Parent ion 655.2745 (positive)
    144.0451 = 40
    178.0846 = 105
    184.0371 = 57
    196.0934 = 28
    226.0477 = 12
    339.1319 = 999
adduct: [2M+Na]+
formula: C17H20N2O4
fragments: 339.1319 C17H20N2NaO4+; 178.0846 C8H13NNaO2+; 144.0451 C9H6NO+
smiles: O=C(O)CCN(C(=O)c1ccc2[nH]ccc2c1)C1CCOCC1
name: 3-[1-(1H-indol-5-yl)-N-(oxan-4-yl)formamido]propanoic acid
instrument: Bruker timsTOF Pro 2
collision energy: 20/40/60 eV combined
ccs: 251.2
